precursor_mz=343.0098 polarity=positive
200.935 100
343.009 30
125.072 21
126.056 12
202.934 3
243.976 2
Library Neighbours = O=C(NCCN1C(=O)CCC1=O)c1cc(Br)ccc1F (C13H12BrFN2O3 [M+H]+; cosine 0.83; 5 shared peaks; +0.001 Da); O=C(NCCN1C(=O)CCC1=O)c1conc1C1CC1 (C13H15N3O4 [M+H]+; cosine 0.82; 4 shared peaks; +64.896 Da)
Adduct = [M+H]+
Neutral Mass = 342.0015
Formula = C13H12BrFN2O3
Fragments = 200.935 C7H3BrFO+
Groups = amide, imide, benzene ring, aryl fluoride, aryl bromide
Smiles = O=C(NCCN1C(=O)CCC1=O)c1ccc(Br)c(F)c1
Instrument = Bruker timsTOF Pro 2
Collision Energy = 20 eV
Ccs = 169.5
